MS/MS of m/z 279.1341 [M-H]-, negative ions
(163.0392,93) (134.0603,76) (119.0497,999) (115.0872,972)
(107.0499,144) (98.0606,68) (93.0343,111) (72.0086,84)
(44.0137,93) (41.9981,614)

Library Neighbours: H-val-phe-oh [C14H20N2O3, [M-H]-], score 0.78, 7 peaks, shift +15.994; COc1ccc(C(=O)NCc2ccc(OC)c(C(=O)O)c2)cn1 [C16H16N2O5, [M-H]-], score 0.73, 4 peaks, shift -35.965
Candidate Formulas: C9H21ClN6O2 (-0.3 ppm), C14H23ClF2O (+3.0 ppm), C14H20N2O4 (-3.3 ppm), C13H23F2O2P (+3.6 ppm); 7 CHNOPSFCl formulas within 5 ppm
Formula: C14H20N2O4
Diagnostic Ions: 41.9981 = cyanate
Class: Amino acids, peptides, and analogues
Smiles: CC(C)C(N)C(=O)NC(Cc1ccc(O)cc1)C(=O)O
Name: Val-Tyr
Instrument: Orbitrap ID-X
Collision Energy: NCE 60
